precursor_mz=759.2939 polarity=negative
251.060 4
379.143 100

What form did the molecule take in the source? [2M-H]-. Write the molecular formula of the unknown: C19H25ClN2O4. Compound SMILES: O=C(O)C(CC)(CC)CNC(=O)C1CC(=O)N(C)C1c1cccc(Cl)c1. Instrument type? Bruker timsTOF Pro 2. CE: 40 eV. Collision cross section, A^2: 263.9.
